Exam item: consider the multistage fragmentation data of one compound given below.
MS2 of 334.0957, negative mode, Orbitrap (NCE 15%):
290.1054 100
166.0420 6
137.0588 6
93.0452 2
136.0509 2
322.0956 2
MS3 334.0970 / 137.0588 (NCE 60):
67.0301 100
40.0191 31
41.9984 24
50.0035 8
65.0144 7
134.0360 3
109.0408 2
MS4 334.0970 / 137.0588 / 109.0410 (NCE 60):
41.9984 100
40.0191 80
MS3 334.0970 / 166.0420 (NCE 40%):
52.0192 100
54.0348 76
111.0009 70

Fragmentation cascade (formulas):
C16H17ClN3O3-, minus C10H10ClO2 gives C6H7N3O-, minus CH2N gives C5H5N2O-
C16H17ClN3O3-, minus C7H8N2O3 gives C9H9ClN-
1. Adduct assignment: [M-H]-
2. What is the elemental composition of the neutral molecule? C16H18ClN3O3
3. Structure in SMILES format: CC(C(=O)NC(CC)(C(=O)O)c1ccc(Cl)cc1)n1cccn1
